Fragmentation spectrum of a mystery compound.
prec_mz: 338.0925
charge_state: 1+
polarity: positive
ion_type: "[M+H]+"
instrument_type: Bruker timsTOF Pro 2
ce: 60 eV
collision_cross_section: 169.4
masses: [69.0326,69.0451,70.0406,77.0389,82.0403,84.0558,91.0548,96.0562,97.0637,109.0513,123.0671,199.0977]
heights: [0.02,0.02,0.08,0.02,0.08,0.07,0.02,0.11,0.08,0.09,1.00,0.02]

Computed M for [M+H]+: 338.0925 - 1.0073 = 337.0852
Taking C13H15N5O4S from the 86 candidates at 10 ppm (+2.2 ppm error, RDBE 9).
Main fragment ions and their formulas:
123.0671 C5H7N4+, loss of C8H9NO4S
109.0513 C4H5N4+, loss of C9H11NO4S
96.0562 C4H6N3+, loss of C9H10N2O4S
84.0558 C3H6N3+, loss of C10H10N2O4S
82.0403 C3H4N3+, loss of C10H12N2O4S
70.0406 C2H4N3+, loss of C11H12N2O4S
Substructure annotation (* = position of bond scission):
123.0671 *N1CCCn2ncnc21
96.0562 *CCn1ncnc1*
84.0558 *Cn1ncnc1*
82.0403 *Cn1ncnc1*
Structure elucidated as Cc1cc([N+](=O)[O-])c(S(=O)(=O)N2CCCn3ncnc32)cc1C; its formula is C13H15N5O4S.
